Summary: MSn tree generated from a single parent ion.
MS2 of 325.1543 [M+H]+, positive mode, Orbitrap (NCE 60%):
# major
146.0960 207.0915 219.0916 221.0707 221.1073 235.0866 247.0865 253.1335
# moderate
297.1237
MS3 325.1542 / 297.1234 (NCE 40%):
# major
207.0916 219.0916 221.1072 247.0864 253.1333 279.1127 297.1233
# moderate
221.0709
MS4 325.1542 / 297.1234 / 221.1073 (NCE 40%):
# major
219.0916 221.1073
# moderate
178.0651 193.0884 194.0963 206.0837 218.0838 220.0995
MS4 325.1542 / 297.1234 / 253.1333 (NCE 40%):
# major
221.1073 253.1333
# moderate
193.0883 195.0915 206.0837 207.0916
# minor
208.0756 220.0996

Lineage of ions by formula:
C19H21N2O3+, minus C2H4 gives C17H17N2O3+, minus C2H4O3 gives C15H13N2+
C19H21N2O3+, minus C2H4 gives C17H17N2O3+, minus CO2 gives C16H17N2O+
- What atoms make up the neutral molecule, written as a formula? C19H20N2O3
- Proper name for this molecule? ethyl 4-[(2-methoxyethyl)amino]benzo[h]quinoline-3-carboxylate
- 2D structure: CCOC(=O)c1cnc2c(ccc3ccccc32)c1NCCOC
